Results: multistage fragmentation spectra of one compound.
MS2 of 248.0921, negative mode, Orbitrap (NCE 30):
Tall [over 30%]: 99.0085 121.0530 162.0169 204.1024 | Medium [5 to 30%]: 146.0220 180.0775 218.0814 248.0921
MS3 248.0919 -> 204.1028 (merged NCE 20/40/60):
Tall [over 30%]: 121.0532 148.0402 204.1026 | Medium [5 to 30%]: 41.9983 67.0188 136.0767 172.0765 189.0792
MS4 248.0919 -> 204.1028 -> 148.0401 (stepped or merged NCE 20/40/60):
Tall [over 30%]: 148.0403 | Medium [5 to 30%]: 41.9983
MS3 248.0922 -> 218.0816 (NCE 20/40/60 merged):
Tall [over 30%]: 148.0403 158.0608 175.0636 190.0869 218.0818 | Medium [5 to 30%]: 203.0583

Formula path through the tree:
C13H14NO4- -(CO2)-> C12H14NO2- -(C4H8)-> C8H6NO2-
C13H14NO4- -(CH2O)-> C12H12NO3-
adduct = [M-H]-
formula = C13H15NO4
smiles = COc1ccc(C)cc1N1CC(C(=O)O)CC1=O
